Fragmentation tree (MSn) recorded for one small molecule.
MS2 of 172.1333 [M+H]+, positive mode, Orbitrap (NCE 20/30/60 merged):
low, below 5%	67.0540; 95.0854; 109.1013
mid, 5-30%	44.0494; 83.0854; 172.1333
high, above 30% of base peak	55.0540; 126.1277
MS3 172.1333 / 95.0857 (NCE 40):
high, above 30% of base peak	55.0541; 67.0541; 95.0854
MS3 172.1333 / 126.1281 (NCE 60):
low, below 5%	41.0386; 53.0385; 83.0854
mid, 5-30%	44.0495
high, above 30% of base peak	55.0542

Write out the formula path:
C9H18NO2+, minus C2H7NO2 gives C7H11+
C9H18NO2+, minus CH2O2 gives C8H16N+
1. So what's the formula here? C9H17NO2
2. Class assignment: Carboxylic acids and derivatives
3. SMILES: NC(CC1CCCCC1)C(=O)O
